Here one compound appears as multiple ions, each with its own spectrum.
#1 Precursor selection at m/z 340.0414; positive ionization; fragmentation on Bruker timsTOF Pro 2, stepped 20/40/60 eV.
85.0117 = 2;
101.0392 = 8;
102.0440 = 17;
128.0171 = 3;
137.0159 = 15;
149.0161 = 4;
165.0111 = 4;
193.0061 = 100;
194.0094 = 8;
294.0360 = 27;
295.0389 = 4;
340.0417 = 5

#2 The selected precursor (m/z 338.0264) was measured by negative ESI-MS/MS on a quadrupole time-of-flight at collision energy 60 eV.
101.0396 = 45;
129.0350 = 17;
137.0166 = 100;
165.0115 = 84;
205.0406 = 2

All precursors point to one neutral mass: 339.0341 from 340.0414 as [M+H]+, 339.0337 from 338.0264 as [M-H]-.
1. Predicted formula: C15H14ClNO4S
2. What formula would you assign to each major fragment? from the [M-H]- precursor, 165.0115 C9H6ClO-, 137.0166 C8H6Cl-, 129.0350 C9H5O-, 101.0396 C8H5-
3. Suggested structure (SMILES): Cc1c(C(=O)NC2(C(=O)O)CCSC2)oc2ccc(Cl)cc12
